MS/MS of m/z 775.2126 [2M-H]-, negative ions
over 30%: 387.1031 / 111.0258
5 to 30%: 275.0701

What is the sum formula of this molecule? C16H21FN2O6S. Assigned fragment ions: 387.1031 C16H20FN2O6S-. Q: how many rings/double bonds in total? 7. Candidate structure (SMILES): CS(=O)(=O)N1CCC(N(CC(=O)O)C(=O)COc2ccccc2F)CC1. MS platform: Bruker timsTOF Pro 2. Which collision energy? 20/40/60 eV combined. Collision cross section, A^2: 267.9.
